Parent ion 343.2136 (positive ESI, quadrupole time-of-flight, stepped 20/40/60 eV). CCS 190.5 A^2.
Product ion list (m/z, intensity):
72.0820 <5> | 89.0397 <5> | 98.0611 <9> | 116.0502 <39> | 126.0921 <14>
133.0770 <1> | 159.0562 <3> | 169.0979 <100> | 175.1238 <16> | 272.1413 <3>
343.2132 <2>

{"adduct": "[M+H]+", "neutral_mass": "342.2056", "fragments": "272.1413 C15H18N3O2+; 175.1238 C11H15N2+; 169.0979 C8H13N2O2+; 126.0921 C7H12NO+; 116.0502 C8H6N+; 98.0611 C5H8NO+; 89.0397 C7H5+; 72.0820 C4H10N+", "formula": "C19H26N4O2", "rdbe": "9", "smiles": "C(=O)(CCNC(=O)N(Cc1ccc(C#N)cc1)C(C)C)N1CCCC1"}
